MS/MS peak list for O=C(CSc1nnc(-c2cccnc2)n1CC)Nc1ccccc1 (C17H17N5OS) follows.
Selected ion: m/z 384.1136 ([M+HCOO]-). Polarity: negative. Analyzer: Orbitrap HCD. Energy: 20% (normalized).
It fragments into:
# > 30 %
205.054,338.107
# 5–30 %
264.124
